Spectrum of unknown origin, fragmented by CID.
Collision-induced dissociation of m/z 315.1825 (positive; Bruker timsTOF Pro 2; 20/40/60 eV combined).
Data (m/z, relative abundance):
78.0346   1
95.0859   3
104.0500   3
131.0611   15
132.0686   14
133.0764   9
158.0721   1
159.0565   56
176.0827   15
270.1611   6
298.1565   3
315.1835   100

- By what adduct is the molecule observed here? [M+H]+
- Molecular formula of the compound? C17H22N4O2
- What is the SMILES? Cc1cnc2cc(C(=O)NCC3CCC(C(N)=O)CC3)ccn12
